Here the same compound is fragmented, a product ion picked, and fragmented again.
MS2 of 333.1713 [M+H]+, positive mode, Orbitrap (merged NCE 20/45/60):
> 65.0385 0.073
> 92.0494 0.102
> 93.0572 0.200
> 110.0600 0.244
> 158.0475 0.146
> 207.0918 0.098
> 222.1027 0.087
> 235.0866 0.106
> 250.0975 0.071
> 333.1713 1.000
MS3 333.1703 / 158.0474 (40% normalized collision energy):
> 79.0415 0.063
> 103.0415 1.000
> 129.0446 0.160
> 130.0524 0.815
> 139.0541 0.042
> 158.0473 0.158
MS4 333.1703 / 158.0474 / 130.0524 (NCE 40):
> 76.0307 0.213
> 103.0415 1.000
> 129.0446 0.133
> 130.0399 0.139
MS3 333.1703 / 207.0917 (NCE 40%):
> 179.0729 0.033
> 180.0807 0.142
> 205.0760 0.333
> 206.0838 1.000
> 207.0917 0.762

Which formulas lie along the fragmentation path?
C20H21N4O+, minus C6H10N2O gives C14H11N2+
{"formula": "C20H20N4O", "smiles": "c1(CCCC)nnc(-c2cc3ccccc3n2Cc2ccccn2)o1"}
